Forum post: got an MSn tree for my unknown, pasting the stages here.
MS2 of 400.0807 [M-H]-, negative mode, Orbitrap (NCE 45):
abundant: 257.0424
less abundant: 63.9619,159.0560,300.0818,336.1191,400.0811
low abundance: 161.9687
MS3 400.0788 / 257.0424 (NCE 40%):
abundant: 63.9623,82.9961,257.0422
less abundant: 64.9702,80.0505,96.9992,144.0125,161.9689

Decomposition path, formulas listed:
C19H18N3O3S2-, minus C9H5NO gives C10H13N2O2S2-
formula: C19H19N3O3S2
smiles: O=C(c1ccc2cc[nH]c2c1)N1CC2CC1CC2NS(=O)(=O)c1cccs1
